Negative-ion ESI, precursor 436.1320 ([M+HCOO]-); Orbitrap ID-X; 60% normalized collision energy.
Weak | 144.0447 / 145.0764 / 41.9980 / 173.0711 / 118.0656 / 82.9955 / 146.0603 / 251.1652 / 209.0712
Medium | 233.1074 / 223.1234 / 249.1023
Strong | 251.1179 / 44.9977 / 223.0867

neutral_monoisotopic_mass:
391.1354
Formula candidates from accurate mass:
C16H23ClF5NO2 (+0.1 ppm), C14H20ClF2N7O2 (+0.7 ppm), C13H29NO8S2 (+0.9 ppm), C19H23Cl2N5 (+1.9 ppm), C22H21N3O2S (-4.2 ppm); 64 CHNOPSFCl formulas within 5 ppm
Best-fit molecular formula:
C22H21N3O2S
SMILES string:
O=C(NCc1cccs1)Nc1ccc2c(c1)N(C(=O)c1ccccc1)CCC2
